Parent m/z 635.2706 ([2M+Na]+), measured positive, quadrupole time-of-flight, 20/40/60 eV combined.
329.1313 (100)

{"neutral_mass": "306.1402", "formula": "C16H22N2O2S"}
